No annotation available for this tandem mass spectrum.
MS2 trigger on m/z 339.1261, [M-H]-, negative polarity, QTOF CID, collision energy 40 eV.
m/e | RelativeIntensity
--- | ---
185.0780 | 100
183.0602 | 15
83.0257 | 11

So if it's [M-H]-, the molecule itself is 339.1261 + 1.0073 = 340.1334 Da.
Even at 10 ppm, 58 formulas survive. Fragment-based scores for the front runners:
C18H17FN4O2 -0.5 ppm, 100%
C13H18ClFN8 +2.0 ppm, 100%
C10H16N10O4 -6.5 ppm, 100%
No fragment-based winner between C18H17FN4O2 and C10H16N10O4; C18H17FN4O2 is assigned (-0.5 ppm, RDBE 12).
My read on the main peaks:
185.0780 C13H10F-, loss of C5H6N4O2
183.0602 C13H8F-, loss of C5H8N4O2
83.0257 C3H3N2O-, loss of C15H13FN2O
Candidate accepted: Cc1nc(CNC(=O)NC(c2ccccc2)c2cccc(F)c2)no1, C18H17FN4O2.
